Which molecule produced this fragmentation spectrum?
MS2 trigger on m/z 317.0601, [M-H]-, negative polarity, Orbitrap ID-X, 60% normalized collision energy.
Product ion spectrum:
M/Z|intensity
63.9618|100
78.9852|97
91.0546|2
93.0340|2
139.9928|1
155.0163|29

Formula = C15H14N2O4S
Smiles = Cc1oc(NC(=O)CS(=O)(=O)c2ccccc2)c(C#N)c1C
